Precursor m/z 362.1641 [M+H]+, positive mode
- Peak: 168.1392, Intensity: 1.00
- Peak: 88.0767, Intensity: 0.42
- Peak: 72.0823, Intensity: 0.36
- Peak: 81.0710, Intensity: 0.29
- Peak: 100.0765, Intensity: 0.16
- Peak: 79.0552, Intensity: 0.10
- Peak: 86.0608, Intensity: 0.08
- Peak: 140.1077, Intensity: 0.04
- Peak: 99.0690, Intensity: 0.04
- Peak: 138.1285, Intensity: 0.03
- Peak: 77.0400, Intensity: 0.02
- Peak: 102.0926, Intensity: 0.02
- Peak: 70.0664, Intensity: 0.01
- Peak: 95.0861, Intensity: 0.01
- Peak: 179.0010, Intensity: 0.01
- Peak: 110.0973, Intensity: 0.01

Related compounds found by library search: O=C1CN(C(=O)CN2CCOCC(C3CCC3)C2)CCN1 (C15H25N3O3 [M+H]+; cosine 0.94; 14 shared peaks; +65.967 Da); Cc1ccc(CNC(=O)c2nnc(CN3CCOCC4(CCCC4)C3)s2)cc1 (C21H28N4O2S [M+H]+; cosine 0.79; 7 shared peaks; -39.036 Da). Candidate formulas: C19H24ClN3O2 (+3.1 ppm), C12H26F3N5S2 (-3.7 ppm), C10H28N5O5PS (+5.4 ppm), C13H29Cl2N3O4 (+9.2 ppm), C12H29ClN3O5P (+9.7 ppm); 68 CHNOPSFCl formulas within 10 ppm. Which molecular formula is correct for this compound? C19H24ClN3O2. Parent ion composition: C19H25ClN3O2+. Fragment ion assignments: 168.1392 C10H18NO+; 100.0765 C5H10NO+; 88.0767 C4H10NO+; 81.0710 C6H9+; 72.0823 C4H10N+. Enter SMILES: N#Cc1ccc(NC(=O)CCN2CCOCC(C3CCC3)C2)cc1Cl. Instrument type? Bruker timsTOF Pro 2. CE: 40 eV. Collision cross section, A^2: 195.6.
